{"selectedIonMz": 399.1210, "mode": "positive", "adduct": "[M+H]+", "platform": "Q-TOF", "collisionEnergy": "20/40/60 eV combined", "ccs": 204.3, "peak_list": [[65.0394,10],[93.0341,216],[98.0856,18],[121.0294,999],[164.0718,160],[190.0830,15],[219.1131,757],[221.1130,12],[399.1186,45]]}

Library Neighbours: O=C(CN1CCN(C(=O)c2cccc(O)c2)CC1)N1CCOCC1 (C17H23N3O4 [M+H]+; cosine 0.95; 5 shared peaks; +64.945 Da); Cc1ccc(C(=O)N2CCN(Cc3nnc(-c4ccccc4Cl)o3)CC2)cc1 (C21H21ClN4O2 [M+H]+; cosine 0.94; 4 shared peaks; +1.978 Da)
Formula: C20H19ClN4O3
Smiles: O=C(c1cccc(O)c1)N1CCN(Cc2nnc(-c3cccc(Cl)c3)o2)CC1
